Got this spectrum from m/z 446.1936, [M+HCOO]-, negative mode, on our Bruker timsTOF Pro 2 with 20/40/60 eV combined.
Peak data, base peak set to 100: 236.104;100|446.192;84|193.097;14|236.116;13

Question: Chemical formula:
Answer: C21H27N3O5
Question: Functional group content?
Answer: amide; methoxy; urea; benzene ring; piperidine; furan
Question: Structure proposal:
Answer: COc1ccc(CCNC(=O)NC2CCN(C(=O)c3ccoc3)CC2)cc1OC
Question: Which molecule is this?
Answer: 3-[2-(3,4-dimethoxyphenyl)ethyl]-1-[1-(furan-3-carbonyl)piperidin-4-yl]urea
